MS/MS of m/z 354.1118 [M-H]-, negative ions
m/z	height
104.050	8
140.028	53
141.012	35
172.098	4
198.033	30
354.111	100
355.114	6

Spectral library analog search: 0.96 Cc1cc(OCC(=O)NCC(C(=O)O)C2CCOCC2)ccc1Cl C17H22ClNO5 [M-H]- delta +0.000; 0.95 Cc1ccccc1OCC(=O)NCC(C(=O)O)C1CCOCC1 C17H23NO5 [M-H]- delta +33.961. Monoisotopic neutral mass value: 355.1187. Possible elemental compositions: C17H22ClNO5 (+1.2 ppm), C18H26ClNS2 (-1.2 ppm), C21H19F2NS (-4.4 ppm), C13H23ClF5NS (+8.7 ppm), C11H20ClF2N7S (+9.4 ppm); 77 CHNOPSFCl formulas within 10 ppm. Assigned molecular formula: C17H22ClNO5. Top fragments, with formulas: 198.033 C9H9ClNO2-; 141.012 C7H6ClO-; 140.028 C7H7ClN-. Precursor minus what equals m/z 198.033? C8H12O3. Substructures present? carboxylic acid; amide; benzene ring; aryl chloride. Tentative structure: Cc1ccc(Cl)c(OCC(=O)NCC(C(=O)O)C2CCOCC2)c1. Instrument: Bruker timsTOF Pro 2. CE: stepped 20/40/60 eV. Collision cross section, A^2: 182.2.
